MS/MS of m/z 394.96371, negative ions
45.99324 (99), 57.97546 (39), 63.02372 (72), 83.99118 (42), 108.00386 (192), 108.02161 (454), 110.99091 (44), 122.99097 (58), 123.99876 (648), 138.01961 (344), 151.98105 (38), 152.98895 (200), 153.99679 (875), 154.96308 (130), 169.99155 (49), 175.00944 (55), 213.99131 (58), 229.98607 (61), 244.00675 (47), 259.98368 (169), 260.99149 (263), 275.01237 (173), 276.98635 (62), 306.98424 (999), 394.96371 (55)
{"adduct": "[M-H]-", "formula": "C14H8N2O8S2", "fragments": "306.98424 C12H7N2O4S2-, 153.99679 C6H4NO2S-, 152.98895 C6H3NO2S-, 138.01961 C6H4NO3-, 123.99876 C6H4OS-", "class": "Benzenoids > Benzene and substituted derivatives > Benzoic acids and derivatives", "smiles": "O=C(O)c1cc(SSc2ccc([N+](=O)[O-])c(C(=O)O)c2)ccc1[N+](=O)[O-]", "instrument": "Orbitrap ID-X, MSn scans merged into one pseudo-MS2", "collision_energy": "NCE 15/20/40/60 merged"}
